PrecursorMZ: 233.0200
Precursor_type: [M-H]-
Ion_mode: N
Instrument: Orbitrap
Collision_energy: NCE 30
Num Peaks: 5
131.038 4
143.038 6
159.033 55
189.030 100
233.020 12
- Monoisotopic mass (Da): 234.0277
- Formulas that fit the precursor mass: C10H6N2O5 (-1.7 ppm), C10H12ClFOS (-3.7 ppm), C11H7FN2OS (+4.1 ppm); 11 CHNOPSFCl formulas within 5 ppm
- Which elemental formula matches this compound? C10H6N2O5
- Can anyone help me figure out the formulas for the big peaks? 189.030 C9H5N2O3-, 159.033 C9H5NO2-, 143.038 C9H5NO-
- What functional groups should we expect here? carboxylic acid, nitro, benzene ring, pyridine
- Which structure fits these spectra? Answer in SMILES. O=C(O)c1c[nH]c2c([N+](=O)[O-])cccc2c1=O
